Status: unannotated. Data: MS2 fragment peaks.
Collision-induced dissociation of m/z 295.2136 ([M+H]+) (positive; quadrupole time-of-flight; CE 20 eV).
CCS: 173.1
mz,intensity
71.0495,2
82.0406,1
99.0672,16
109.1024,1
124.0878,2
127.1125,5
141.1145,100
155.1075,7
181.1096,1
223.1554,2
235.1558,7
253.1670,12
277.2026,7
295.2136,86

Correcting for [M+H]+, the parent compound comes out at 295.2136 - 1.0073 = 294.2063 Da.
10 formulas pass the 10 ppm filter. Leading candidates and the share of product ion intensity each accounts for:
C8H26N10S +0.2 ppm, 94%
C15H26N4O2 +2.5 ppm, 100%
C13H31N2O3P -3.1 ppm, 95%
C8H23FN10O +7.8 ppm, 99%
Formula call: C15H26N4O2 | +2.5 ppm | RDBE 5
MS2 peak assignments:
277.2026 C15H25N4O+, loss of water (H2O)
253.1670 C12H21N4O2+, loss of propene (C3H6)
235.1558 C12H19N4O+, loss of C3H8O
155.1075 C9H15O2+, loss of C6H12N4
141.1145 C6H13N4+, loss of C9H14O2
127.1125 C8H15O+, loss of C7H12N4O
99.0672 C3H7N4+, loss of C12H20O2
For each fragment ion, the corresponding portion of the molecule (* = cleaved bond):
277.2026 *CCCC(C(=O)NCc1nncn1C(C)C)C(*)C(C)C
235.1558 *C(C(=O)NCc1nncn1C(C)C)C(*)C(C)C
155.1075 *C(=O)C1CCCOC1C(C)C
141.1145 *NCc1nncn1C(C)C
Output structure CC(C)C1OCCCC1C(=O)NCc1nncn1C(C)C, formula C15H26N4O2.
